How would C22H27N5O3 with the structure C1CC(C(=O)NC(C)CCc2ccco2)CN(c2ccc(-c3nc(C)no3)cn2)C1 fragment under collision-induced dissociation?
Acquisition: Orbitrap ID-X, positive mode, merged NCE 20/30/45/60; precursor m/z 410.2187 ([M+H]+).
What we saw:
	mass: 67.0540 h: 6 label: C5H7+
	mass: 81.0331 h: 19 label: C5H5O+
	mass: 83.0238 h: 4 label: C3H3N2O+
	mass: 94.0647 h: 4 label: C6H8N+
	mass: 122.0235 h: 6
	mass: 123.0799 h: 3 label: C8H11O+
	mass: 159.0916 h: 3 label: C10H11N2+
	mass: 178.0609 h: 6
	mass: 189.0769 h: 21 label: C9H9N4O+
	mass: 203.0925 h: 5 label: C10H11N4O+
	mass: 215.0816 h: 21
	mass: 215.0922 h: 17 label: C11H11N4O+
	mass: 243.1238 h: 99 label: C13H15N4O+
	mass: 270.1351 h: 4 label: C14H16N5O+
	mass: 271.1190 h: 54 label: C14H15N4O2+
	mass: 410.2189 h: 100 label: C22H28N5O3+
